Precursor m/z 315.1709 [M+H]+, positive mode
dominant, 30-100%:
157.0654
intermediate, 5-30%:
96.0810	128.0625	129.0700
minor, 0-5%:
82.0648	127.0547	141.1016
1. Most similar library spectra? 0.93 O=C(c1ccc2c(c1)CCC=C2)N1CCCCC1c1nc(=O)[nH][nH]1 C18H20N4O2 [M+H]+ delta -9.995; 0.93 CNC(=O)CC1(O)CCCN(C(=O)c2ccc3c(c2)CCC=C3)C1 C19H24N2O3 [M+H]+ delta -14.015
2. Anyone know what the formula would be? C18H22N2O3
3. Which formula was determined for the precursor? C18H23N2O3+
4. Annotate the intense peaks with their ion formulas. 157.0654 C11H9O+; 129.0700 C10H9+; 128.0625 C10H8+; 127.0547 C10H7+; 96.0810 C6H10N+
5. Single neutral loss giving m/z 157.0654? C7H14N2O2
6. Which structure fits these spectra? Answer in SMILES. NC(=O)CC1(O)CCCN(C(=O)c2ccc3c(c2)CCC=C3)C1
7. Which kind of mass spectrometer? Bruker timsTOF Pro 2
8. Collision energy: 40 eV
9. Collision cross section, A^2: 175.3
